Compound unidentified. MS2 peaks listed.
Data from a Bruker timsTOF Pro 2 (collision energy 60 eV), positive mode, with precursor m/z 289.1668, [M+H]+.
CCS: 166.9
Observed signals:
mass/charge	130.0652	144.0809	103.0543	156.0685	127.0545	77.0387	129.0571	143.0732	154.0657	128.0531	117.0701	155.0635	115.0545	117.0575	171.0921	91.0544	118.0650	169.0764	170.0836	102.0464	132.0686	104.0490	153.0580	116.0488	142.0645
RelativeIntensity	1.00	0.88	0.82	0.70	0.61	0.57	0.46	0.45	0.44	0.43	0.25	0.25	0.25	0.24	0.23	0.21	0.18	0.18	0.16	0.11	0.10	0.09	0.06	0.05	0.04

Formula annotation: C15H20N4O2
Functional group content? alcohol, urea, benzene ring, pyrazole
Annotated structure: C(NC(=O)NCC(C)O)c1ccccc1-n1ccc(C)n1
